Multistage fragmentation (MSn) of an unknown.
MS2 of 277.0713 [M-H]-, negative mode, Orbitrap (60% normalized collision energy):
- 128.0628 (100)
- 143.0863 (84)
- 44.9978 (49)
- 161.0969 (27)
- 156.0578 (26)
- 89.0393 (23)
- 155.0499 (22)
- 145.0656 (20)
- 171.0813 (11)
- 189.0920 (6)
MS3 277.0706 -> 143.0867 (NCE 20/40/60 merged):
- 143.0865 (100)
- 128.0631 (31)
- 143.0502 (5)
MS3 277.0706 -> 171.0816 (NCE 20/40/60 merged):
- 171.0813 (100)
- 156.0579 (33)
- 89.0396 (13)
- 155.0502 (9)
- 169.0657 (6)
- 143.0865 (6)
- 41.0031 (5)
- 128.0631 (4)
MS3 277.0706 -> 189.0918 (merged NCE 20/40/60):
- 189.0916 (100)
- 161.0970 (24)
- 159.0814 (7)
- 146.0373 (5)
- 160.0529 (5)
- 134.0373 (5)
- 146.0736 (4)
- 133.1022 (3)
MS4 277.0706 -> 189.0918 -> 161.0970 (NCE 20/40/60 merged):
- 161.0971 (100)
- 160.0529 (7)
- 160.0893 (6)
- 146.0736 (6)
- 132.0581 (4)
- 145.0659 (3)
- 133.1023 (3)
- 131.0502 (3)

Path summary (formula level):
C14H13O6- -(C3H2O6)-> C11H11-
C14H13O6- -(C2H2O5)-> C12H11O-
C14H13O6- -(C2O4)-> C12H13O2- -(CO)-> C11H13O-
FORMULA: C14H14O6
SMILES: CCC1C(=O)OC23C=CC4C(C(=O)O)=COC(OC12)C43
NAME: beta-Dihydroplumericinic acid
